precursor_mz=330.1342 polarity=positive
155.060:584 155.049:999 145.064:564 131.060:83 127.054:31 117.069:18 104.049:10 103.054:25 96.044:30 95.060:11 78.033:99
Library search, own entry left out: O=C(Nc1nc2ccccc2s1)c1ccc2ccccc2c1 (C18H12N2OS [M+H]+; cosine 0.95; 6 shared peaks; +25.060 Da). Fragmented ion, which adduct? [M+H]+. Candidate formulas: C10H21ClFN5O4 (+1.0 ppm), C19H15N5O (-2.2 ppm), C16H24FNOS2 (-4.3 ppm); 20 CHNOPSFCl formulas within 5 ppm. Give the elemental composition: C19H15N5O. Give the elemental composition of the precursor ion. C19H16N5O+. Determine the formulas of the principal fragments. 155.049 C11H7O+; 127.054 C10H7+; 78.033 C5H4N+. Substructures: amide, benzene ring, pyridine. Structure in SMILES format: c1ccc(C(=O)NCc2cn(-c3cccnc3)nn2)c2ccccc12. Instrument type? Orbitrap ID-X. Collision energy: NCE 60%.
